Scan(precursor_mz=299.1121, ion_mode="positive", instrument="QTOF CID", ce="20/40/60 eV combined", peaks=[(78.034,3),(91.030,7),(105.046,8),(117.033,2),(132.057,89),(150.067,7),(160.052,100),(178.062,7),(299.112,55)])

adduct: [M+H]+
formula: C13H13F3N4O
smiles: CN(C(=O)c1ccnc2c1ncn2C)C1(C(F)(F)F)CC1
